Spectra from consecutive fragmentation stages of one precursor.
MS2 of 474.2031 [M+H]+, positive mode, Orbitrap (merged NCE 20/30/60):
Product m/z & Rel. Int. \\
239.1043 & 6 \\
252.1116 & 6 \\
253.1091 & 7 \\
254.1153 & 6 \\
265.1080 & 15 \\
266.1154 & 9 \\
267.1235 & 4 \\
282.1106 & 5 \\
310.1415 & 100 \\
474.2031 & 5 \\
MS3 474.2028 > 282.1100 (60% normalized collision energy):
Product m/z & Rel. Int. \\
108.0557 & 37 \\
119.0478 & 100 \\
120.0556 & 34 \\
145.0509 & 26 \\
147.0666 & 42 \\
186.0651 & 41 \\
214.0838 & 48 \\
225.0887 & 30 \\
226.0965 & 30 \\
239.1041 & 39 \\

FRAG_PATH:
C20H28N9O3S+ -(C7H16N2O2S)-> C13H12N7O+
{"formula": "C20H27N9O3S", "smiles": "CS(=O)(=O)N1CCN(Cc2cn3cc(-c4cnc(N)nc4)nc(N4CCOCC4)c3n2)CC1"}
